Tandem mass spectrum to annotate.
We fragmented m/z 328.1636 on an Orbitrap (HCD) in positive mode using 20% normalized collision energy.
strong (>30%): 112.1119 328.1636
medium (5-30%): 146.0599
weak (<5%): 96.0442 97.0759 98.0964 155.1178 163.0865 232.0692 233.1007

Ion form [M+H]+; neutral M computed as 328.1636 - 1.0073 = 327.1563.
Elemental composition C16H20F3N3O (+1.5 ppm, RDBE 7), picked from 19 formulas within 5 ppm.
What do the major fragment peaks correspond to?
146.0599 C9H8NO+, loss of C7H13F3N2
112.1119 C7H14N+, loss of C9H7F3N2O
The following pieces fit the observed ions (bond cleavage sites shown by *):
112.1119 *CN1CCCCCC1
Which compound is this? 2-(1-azepanyl)-N'-[3-(trifluoromethyl)benzylidene]acetohydrazide, C16H20F3N3O, SMILES O=C(CN1CCCCCC1)NN=Cc1cccc(C(F)(F)F)c1.
